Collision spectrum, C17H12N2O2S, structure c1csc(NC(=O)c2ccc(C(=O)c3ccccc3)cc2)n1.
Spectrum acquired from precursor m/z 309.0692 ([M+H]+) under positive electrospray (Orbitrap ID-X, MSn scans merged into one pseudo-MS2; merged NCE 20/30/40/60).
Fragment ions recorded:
51.0229 5
77.0384 10 C6H5+
95.0490 8
102.0463 2
105.0334 29 C7H5O+
126.0462 5
150.0463 3
151.0541 6 C12H7+
152.0619 74 C12H8+
153.0697 45 C12H9+
169.0648 5
181.0647 13 C13H9O+
209.0596 100 C14H9O2+
291.0586 5 C17H11N2OS+
309.0692 21 C17H13N2O2S+
